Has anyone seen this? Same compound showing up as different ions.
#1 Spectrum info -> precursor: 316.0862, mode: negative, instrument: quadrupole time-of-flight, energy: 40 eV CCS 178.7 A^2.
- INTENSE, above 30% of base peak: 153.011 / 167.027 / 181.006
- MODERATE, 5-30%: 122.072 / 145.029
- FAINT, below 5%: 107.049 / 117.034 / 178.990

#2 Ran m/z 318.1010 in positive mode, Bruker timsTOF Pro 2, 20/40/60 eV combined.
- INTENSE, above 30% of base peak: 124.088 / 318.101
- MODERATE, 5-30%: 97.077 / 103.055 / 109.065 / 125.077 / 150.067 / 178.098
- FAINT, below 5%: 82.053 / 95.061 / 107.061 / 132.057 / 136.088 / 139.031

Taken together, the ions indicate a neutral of 317.0935 from 316.0862 as [M-H]-, 317.0937 from 318.1010 as [M+H]+.
Formula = C16H16ClN3O2
Fragments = from the [M-H]- precursor, 181.006 C9H6ClO2-, 167.027 C9H8ClO-, 153.011 C8H6ClO-, 145.029 C9H5O2-, 122.072 C6H8N3-
Smiles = n1cc(NC(=O)C2COc3ccc(Cl)cc3C2)cnc1CC
